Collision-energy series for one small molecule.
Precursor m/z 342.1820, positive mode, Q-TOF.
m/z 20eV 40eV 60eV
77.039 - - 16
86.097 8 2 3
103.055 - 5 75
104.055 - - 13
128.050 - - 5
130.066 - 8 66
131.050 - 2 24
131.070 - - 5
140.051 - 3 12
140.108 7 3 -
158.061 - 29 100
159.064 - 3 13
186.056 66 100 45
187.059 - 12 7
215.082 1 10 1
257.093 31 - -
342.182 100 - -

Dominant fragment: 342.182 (C19H24N3O3+) at low energy, 158.061 (C10H8NO+) at high energy.
Which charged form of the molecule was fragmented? [M+H]+
What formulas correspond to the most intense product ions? 257.093 C14H13N2O3+; 186.056 C11H8NO2+; 158.061 C10H8NO+; 140.051 C10H6N+; 130.066 C9H8N+; 77.039 C6H5+
Neutral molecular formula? C19H23N3O3
Structure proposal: o1cccc1-c1ccc(C(=O)NCCC(=O)N2CCCCC2)c(C)n1
